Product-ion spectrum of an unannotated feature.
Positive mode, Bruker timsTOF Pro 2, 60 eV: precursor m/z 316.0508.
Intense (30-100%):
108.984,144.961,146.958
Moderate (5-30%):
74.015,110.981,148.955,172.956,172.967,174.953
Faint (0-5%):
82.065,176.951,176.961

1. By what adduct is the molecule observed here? [M+H]+
2. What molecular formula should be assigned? C14H15Cl2NO3
3. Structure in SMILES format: COC(=O)C1CCN(C(=O)c2ccc(Cl)c(Cl)c2)CC1
